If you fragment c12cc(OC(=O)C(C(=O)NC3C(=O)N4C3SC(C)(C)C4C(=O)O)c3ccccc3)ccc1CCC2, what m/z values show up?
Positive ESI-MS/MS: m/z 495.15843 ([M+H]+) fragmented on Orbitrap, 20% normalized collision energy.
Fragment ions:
mz        Abundance Ion
128.05238 4         C6H10NS+
157.07628 3         C10H9N2+
160.04250 47        C6H10NO2S+
161.05969 7         C10H9O2+
174.05695 12
192.04704 2
202.04974 7         C11H8NO3+
319.14340 8         C20H19N2O2+
333.09051 7         C16H17N2O4S+
336.12305 26        C20H18NO4+
361.08499 12        C17H17N2O5S+
495.15832 100       C26H27N2O6S+
